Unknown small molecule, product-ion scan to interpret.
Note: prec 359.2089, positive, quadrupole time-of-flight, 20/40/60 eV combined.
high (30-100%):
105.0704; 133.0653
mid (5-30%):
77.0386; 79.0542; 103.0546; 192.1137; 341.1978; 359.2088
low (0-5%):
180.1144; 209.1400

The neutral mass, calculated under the [M+H]+ assumption, is 359.2089 - 1.0073 = 358.2016 Da.
Candidates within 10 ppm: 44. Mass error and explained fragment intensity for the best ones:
C16H27FN4O4 0.0 ppm, 100%
C12H26N10OS +1.2 ppm, 100%
C19H26N4O3 +3.2 ppm, 100%
C14H27ClN8O +5.6 ppm, 100%
Equal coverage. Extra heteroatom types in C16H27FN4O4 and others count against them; C19H26N4O3 stands (+3.2 ppm, RDBE 9).
So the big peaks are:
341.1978 C19H25N4O2+, loss of water (H2O)
192.1137 C10H14N3O+, loss of C9H13NO2
133.0653 C9H9O+, loss of C10H18N4O2
105.0704 C8H9+, loss of C11H18N4O3
79.0542 C6H7+, loss of C13H20N4O3
Which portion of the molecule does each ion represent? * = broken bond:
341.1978 *C1CC(c2nn(C)c(=O)n2C)CC1CNC(=O)c1cc(C)cc(C)c1
192.1137 *CC1CC(c2nn(C)c(=O)n2C)CC1*
133.0653 *C(=O)c1cc(C)cc(C)c1
105.0704 *c1cc(C)cc(C)c1
Final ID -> Cc1cc(C)cc(C(=O)NCC2CC(c3nn(C)c(=O)n3C)CC2O)c1 | C19H26N4O3
